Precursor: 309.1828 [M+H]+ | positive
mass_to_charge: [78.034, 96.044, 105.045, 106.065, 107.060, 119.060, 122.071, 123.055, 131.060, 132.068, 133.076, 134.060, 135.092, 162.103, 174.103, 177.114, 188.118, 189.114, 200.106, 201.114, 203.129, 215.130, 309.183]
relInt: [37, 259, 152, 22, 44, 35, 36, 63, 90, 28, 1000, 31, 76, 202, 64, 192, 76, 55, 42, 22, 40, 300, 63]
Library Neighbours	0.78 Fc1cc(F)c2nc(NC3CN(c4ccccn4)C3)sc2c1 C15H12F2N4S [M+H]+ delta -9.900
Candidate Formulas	C14H29O5P (+0.9 ppm), C17H20N6 (+1.9 ppm), C9H21F5N6 (+2.4 ppm), C16H24F4O (-2.6 ppm), C16H25ClN4 (-4.1 ppm); 13 CHNOPSFCl formulas within 5 ppm
Formula	C17H20N6
Precursor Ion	C17H21N6+
Fragments	215.130 C12H15N4+; 177.114 C9H13N4+; 162.103 C9H12N3+; 133.076 C8H9N2+; 105.045 C6H5N2+
Rdbe	11
Smiles	c1cccnc1N1CC(N(C)c2cc(C)nc3cc(C)nn23)C1
Name	N-{2,5-dimethylpyrazolo[1,5-a]pyrimidin-7-yl}-N-methyl-1-(pyridin-2-yl)azetidin-3-amine
Instrument	Orbitrap ID-X
Collision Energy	45% (normalized)
